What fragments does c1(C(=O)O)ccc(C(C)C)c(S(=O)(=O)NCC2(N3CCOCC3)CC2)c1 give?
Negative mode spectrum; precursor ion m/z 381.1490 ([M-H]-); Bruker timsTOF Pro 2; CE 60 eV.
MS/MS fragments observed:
63.9635 654
64.9711 999
82.0288 26
101.0604 44
115.0073 61
115.0105 81
119.0527 33
119.0570 25
153.1041 101
201.0730 102
219.0820 186
219.0974 47
CCS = 191.4
